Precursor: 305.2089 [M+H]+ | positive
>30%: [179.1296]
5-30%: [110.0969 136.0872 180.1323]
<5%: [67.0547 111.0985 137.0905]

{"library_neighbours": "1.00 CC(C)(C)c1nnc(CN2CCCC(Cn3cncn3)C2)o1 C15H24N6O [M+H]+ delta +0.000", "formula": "C15H24N6O", "precursor_ion": "C15H25N6O+", "smiles": "CC(C)Cc1noc(CN2CCCC(Cn3cncn3)C2)n1", "instrument": "Bruker timsTOF Pro 2", "collision_energy": "40 eV", "ccs": "175.0"}
